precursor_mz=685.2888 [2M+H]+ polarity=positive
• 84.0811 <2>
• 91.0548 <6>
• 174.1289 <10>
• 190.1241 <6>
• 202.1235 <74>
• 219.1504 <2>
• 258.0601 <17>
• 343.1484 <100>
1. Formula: C19H22N2O2S
2. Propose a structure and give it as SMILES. O=C(Cc1ccsc1)NCc1ccc(C(=O)N2CCCCC2)cc1
3. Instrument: Bruker timsTOF Pro 2
4. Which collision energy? 60 eV
5. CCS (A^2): 253.8
